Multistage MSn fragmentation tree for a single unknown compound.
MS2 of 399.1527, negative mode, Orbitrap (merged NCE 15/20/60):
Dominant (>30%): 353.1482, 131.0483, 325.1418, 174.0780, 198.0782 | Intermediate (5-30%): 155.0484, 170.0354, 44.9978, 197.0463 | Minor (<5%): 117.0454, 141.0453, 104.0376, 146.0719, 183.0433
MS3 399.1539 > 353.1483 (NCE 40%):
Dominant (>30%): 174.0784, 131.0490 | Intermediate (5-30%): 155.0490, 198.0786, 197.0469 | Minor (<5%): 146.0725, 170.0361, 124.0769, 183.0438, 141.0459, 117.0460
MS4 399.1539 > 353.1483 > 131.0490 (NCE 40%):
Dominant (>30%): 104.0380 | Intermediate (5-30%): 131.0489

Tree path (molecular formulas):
C17H19N8O4- -(CH2O2)-> C16H17N8O2- -(C9H12N5O2)-> C7H5N3-
{"adduct": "[M+HCOO]-", "formula": "C16H18N8O2", "smiles": "Cn1nnnc1-c1cccc(NC(=O)c2cn(CC3(C)COC3)nn2)c1"}
